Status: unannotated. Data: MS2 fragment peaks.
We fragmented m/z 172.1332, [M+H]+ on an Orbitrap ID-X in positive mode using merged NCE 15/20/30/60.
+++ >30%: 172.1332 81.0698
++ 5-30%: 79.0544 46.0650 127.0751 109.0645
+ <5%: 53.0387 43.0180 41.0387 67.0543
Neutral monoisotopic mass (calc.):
171.1259
Formula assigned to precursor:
C9H18NO2+
What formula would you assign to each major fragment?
127.0751 C7H11O2+; 109.0645 C7H9O+; 81.0698 C6H9+; 79.0544 C6H7+; 46.0650 C2H8N+
Assign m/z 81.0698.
C6H9+
Which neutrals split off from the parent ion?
C2H7N (dimethylamine or ethylamine) to 127.0751
Q: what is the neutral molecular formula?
C9H17NO2
In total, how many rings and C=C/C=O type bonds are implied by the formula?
2
Functional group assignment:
carboxylic acid, tertiary amine
Assigned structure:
CN(C)C1CCCC(C(=O)O)C1
